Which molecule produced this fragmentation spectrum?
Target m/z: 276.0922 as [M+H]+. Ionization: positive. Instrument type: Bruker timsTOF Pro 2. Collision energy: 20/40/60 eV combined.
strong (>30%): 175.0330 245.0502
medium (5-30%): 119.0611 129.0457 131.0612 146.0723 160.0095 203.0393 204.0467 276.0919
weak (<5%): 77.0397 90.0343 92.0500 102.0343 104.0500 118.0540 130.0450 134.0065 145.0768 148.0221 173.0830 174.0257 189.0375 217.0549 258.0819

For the [M+H]+ case the neutral comes to 276.0922 - 1.0073 = 275.0849 Da.
We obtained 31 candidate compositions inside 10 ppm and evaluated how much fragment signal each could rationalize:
C6H12F3N5O4 +2.9 ppm, 80%
C12H13N5OS +3.1 ppm, 98%
C11H15ClFN3O2 +4.5 ppm, 75%
C10H15FN3O3P +5.2 ppm, 94%
Fragment-based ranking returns C12H13N5OS; error = +3.1 ppm, RDBE = 9.
My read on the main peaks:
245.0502 C11H9N4OS+, loss of methylamine (CH5N)
217.0549 C10H9N4S+, loss of C2H5NO
203.0393 C9H7N4S+, loss of C3H7NO
173.0830 C9H9N4+, loss of C3H5NOS
Proposed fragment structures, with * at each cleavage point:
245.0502 *C(=O)CSc1nnc2n(C)c3ccccc3n12
217.0549 *CSc1nnc2n(C)c3ccccc3n12
203.0393 *Sc1nnc2n(C)c3ccccc3n12
173.0830 *c1nnc2n(C)c3ccccc3n12
With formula C12H13N5OS, the structure that explains the spectrum is CNC(=O)CSc1nnc2n(C)c3ccccc3n12.
